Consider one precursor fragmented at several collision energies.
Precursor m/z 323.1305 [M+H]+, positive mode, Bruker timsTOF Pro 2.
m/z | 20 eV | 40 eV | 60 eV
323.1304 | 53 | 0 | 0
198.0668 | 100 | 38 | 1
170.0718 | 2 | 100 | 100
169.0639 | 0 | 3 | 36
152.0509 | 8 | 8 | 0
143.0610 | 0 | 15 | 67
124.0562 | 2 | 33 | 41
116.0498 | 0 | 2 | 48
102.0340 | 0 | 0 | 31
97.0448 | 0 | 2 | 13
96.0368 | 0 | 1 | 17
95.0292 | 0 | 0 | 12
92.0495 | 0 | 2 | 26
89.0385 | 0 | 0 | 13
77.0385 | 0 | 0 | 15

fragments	198.0668 C11H8N3O+; 124.0562 C7H7FN+; 116.0498 C8H6N+; 102.0340 C7H4N+; 97.0448 C6H6F+; 96.0368 C6H5F+; 95.0292 C6H4F+; 92.0495 C6H6N+
formula	C18H15FN4O
smiles	CN(C(=O)c1cccc(Nc2cnccn2)c1)c1ccc(F)cc1
